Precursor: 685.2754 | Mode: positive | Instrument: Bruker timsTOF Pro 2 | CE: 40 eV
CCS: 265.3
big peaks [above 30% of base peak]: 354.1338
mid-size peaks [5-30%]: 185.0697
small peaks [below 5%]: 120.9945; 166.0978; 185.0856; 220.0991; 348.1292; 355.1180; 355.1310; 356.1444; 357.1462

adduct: [2M+Na]+
formula: C19H17N5O
smiles: CNc1ccc(C#N)cc1NC(=O)c1cnn(Cc2ccccc2)c1
